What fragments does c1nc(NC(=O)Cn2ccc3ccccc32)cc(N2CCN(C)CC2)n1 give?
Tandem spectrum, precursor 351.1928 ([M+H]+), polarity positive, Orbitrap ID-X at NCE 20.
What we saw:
[351.1925,1.00] [294.1350,0.18] [234.1348,0.04]
